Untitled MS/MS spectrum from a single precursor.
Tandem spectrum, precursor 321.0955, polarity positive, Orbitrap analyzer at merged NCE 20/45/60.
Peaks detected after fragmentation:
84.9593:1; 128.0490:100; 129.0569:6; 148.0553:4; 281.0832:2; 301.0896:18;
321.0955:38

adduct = [M+H]+
neutral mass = 320.0885
precursor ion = C15H12F3N4O+
fragments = 301.0896 C15H11F2N4O+, 128.0490 C9H6N+
formula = C15H11F3N4O
smiles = Cn1cc(NC(=O)c2ccc3ncccc3c2)c(C(F)(F)F)n1
